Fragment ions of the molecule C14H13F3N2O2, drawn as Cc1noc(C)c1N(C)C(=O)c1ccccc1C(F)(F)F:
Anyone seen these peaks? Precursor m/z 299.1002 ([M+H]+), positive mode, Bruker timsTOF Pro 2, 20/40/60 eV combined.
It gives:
#Ion m/z	height %	annotation
95.030	6
125.020	3	C7H3F2+
145.026	77	C7H4F3+
173.021	100	C8H4F3O+
196.057	4
222.073	2
279.094	10	C14H13F2N2O2+
299.100	4	C14H14F3N2O2+
